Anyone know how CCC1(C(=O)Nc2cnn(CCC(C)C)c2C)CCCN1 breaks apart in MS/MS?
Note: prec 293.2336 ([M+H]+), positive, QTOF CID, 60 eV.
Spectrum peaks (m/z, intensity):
dominant (>30%) at m/z 98.0973 [C6H12N+].
intermediate (5-30%) at m/z 82.0663 [C5H8N+] 83.0737 [C5H9N+].
minor (<5%) at m/z 81.0459 [C4H5N2+] 96.0817 [C6H10N+].
